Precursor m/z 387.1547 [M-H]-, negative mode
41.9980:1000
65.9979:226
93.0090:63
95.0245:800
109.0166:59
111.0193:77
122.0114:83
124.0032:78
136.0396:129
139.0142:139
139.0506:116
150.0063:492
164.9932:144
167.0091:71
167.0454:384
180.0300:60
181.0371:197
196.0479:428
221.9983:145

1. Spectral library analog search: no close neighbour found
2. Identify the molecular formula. C20H24N2O6
3. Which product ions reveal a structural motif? 41.9980 = cyanate
4. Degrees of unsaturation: 10
5. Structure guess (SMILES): c1cccc(COc2c(C(=O)OCC)n(NC(=O)OC(C)(C)C)ccc2=O)c1
6. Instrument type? Orbitrap ID-X
7. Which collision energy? NCE 60%
